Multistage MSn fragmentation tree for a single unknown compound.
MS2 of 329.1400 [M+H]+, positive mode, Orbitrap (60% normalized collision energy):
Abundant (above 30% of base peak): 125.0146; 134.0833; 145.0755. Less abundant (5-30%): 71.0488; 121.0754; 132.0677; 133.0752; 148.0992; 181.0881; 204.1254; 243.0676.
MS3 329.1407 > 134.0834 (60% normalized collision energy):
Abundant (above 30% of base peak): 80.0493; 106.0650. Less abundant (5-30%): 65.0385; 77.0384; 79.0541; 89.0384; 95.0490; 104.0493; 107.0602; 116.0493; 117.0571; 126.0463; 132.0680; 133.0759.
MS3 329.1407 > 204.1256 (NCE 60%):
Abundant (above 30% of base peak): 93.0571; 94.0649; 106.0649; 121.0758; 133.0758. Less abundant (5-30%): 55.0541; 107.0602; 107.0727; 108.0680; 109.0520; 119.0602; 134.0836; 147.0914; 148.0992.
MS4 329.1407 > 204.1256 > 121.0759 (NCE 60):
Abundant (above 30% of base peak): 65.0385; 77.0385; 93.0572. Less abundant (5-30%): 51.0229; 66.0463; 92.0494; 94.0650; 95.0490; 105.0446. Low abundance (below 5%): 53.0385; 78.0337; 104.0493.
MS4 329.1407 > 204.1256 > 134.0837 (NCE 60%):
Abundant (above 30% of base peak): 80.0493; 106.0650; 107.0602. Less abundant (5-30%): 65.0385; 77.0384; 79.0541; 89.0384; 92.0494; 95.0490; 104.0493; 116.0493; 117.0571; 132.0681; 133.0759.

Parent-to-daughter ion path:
C19H22ClN2O+ -(C11H12ClO)-> C8H10N2+
C19H22ClN2O+ -(C7H6Cl)-> C12H16N2O+ -(C5H7O)-> C7H9N2+
C19H22ClN2O+ -(C7H6Cl)-> C12H16N2O+ -(C4H6O)-> C8H10N2+
Q: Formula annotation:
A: C19H21ClN2O
Q: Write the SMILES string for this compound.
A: CC1CCN(c2cc(N)cc(C(=O)c3ccc(Cl)cc3)c2)CC1
